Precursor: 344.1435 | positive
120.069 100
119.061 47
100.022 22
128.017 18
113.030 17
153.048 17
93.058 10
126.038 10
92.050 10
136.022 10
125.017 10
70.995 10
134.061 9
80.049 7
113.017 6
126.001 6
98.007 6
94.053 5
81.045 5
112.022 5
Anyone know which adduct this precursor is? [M+H]+
Neutral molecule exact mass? 343.1354
Q: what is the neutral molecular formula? C18H21N3O2S
Formula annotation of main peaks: 153.048 C7H9N2S+; 136.022 C7H6NS+; 100.022 C4H6NS+; 93.058 C6H7N+; 92.050 C6H6N+
Compound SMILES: CC(=O)N(c1nc(CN2c3ccccc3OCC2C)cs1)C1CC1
Identify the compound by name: N-cyclopropyl-N-{4-[(3-methyl-3,4-dihydro-2H-1,4-benzoxazin-4-yl)methyl]-1,3-thiazol-2-yl}acetamide
Instrument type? Bruker timsTOF Pro 2
Which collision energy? 60 eV
Collision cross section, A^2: 176.1
